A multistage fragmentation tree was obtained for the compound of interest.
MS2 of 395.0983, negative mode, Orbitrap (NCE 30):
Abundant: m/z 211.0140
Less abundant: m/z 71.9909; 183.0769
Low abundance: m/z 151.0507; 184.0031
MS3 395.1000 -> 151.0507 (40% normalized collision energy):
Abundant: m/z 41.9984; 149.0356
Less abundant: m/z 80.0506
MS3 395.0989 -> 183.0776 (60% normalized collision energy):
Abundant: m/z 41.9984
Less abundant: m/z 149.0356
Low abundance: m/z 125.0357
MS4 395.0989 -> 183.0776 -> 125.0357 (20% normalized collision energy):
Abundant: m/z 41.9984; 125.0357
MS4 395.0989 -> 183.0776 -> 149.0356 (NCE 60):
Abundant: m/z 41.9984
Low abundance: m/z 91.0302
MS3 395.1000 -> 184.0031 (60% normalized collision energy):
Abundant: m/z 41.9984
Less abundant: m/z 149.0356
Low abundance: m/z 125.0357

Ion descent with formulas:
C17H17F2N4O3S- -(C10H10F2N2OS)-> C7H7N2O2-
C17H17F2N4O3S- -(C9H6F2N2S)-> C8H11N2O3- -(C3H6O)-> C5H5N2O2-
C17H17F2N4O3S- -(C9H6F2N2S)-> C8H11N2O3- -(CH6O)-> C7H5N2O2-
1. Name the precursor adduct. [M-H]-
2. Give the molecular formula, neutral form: C17H18F2N4O3S
3. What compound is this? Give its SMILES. O(C)C1CC(C(N)=O)N(CC(=O)Nc2nc(-c3ccc(F)c(F)c3)cs2)C1
